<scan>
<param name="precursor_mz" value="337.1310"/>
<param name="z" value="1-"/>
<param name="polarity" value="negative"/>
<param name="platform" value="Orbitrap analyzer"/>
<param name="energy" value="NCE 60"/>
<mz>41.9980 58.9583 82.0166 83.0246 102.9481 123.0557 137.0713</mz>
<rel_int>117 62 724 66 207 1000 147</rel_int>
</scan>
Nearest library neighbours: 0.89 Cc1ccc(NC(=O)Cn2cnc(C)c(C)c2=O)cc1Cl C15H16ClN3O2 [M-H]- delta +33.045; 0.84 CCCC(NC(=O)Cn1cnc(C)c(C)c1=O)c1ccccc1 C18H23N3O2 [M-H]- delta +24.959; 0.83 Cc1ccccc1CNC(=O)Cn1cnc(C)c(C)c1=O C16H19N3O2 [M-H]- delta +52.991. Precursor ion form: [M-H]-. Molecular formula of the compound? C18H18N4O3. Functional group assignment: amide, pyridine, furan, pyrimidine. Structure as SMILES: Cc1ncn(CC(=O)NCc2cncc(-c3ccco3)c2)c(=O)c1C.
